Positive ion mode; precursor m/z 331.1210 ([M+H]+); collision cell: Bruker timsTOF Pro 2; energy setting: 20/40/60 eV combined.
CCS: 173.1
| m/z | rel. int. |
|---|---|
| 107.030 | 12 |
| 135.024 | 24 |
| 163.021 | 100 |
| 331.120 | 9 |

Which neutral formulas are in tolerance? C10H21Cl2FN6O (-0.2 ppm), C16H15FN4O3 (+2.7 ppm), C12H20F2O8 (+3.3 ppm), C12H14N10S (+4.1 ppm), C14H25Cl2FO3 (-8.3 ppm); 65 CHNOPSFCl formulas within 10 ppm
Molecular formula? C16H15FN4O3
Ion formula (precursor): C16H16FN4O3+
Double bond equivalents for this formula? 11
Which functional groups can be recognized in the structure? amide; benzene ring; morpholine; furan; aryl fluoride
Candidate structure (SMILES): Cn1ncnc1C1COCCN1C(=O)c1ccc(F)c2occc12
